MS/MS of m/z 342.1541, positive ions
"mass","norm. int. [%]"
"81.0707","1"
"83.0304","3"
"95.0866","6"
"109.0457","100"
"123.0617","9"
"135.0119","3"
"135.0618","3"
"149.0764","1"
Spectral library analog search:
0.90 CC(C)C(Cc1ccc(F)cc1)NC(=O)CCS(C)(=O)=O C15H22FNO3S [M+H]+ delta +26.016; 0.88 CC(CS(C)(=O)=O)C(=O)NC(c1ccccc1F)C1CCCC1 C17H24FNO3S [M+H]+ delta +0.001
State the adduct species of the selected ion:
[M+H]+
Monoisotopic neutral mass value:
341.1461
State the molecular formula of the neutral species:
C17H24FNO3S
Fragment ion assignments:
135.0618 C9H8F+; 123.0617 C8H8F+; 109.0457 C7H6F+; 95.0866 C7H11+
Identify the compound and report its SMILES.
S(=O)(=O)(CC)CC(=O)NCC1(c2ccc(F)cc2)CCCCC1
Instrument:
Bruker timsTOF Pro 2
Energy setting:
40 eV
Collision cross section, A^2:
179.3
